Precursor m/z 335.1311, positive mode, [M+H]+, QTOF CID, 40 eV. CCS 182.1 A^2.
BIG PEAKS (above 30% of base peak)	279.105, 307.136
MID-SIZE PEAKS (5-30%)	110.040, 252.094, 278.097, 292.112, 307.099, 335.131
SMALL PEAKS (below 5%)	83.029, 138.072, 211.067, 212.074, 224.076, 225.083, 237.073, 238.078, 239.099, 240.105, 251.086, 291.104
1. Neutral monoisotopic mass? 334.1230
2. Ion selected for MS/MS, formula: C19H16FN4O+
3. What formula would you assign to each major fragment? 307.136 C18H16FN4+, 307.099 C17H12FN4O+, 291.104 C17H12FN4+, 279.105 C16H12FN4+
4. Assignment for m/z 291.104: C17H12FN4+
5. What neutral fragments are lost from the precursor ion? CO (carbon monoxide) to 307.136; C2H4 (ethylene) to 307.099
6. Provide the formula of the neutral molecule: C19H15FN4O
7. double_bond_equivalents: 14
8. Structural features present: benzene ring, imidazole, aryl fluoride
9. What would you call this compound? 1-ethyl-6-fluoro-2-[4-(pyrazin-2-yloxy)phenyl]-1H-1,3-benzodiazole
10. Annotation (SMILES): CCn1c(-c2ccc(Oc3cnccn3)cc2)nc2ccc(F)cc21
